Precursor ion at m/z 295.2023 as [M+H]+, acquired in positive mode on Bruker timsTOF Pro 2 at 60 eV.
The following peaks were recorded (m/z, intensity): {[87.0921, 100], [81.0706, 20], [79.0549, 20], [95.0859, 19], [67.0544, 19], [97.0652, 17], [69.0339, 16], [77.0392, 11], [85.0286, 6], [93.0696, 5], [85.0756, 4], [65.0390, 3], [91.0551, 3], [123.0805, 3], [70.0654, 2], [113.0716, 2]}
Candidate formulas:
C16H26N2O3 (+2.3 ppm), C14H31O4P (-3.3 ppm), C9H23FN8O2 (+7.6 ppm); 13 CHNOPSFCl formulas within 10 ppm
Molecular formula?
C16H26N2O3
Key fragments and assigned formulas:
97.0652 C6H9O+; 95.0859 C7H11+; 87.0921 C4H11N2+; 81.0706 C6H9+; 79.0549 C6H7+; 77.0392 C6H5+; 69.0339 C4H5O+; 67.0544 C5H7+
Contained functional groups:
amide, piperazine
Resolved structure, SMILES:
O=C(CCC1CCCCO1)N1CCN(C(=O)C2CC2)CC1
